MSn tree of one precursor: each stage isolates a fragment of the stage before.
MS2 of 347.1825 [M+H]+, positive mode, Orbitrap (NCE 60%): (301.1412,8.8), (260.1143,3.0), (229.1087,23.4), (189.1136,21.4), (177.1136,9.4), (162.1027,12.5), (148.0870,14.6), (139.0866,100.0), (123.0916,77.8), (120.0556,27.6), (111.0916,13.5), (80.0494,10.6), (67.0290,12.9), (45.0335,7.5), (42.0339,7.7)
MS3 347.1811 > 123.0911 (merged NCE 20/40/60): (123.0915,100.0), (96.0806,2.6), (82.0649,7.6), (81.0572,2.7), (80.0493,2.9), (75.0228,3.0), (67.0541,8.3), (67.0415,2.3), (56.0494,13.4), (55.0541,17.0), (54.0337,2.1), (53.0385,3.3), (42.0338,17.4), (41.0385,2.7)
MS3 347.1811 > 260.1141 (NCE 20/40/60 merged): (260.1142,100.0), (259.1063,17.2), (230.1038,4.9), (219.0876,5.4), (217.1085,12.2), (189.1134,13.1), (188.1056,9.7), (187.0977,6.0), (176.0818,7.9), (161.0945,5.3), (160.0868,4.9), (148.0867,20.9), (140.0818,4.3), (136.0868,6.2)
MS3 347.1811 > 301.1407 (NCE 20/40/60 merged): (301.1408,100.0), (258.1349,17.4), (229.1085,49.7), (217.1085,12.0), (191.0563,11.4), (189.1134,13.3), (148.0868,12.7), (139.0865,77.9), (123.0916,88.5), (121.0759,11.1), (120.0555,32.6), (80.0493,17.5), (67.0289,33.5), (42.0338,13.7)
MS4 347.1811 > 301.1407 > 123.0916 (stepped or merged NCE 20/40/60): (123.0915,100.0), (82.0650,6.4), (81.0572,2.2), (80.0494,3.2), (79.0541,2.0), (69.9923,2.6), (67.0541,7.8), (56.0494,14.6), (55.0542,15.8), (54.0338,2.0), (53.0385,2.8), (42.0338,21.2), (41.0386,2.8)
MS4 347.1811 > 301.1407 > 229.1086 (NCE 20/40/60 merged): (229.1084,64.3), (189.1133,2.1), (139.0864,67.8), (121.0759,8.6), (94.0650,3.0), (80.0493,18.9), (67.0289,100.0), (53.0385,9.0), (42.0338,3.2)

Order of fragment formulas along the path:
C16H23N6O3+ -(C2H6O)-> C14H17N6O2+
Assigned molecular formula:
C16H22N6O3
Q: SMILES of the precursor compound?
CCOCCn1c(-n2nc(C)c(C)c2C)nc2c1c(=O)[nH]c(=O)n2C
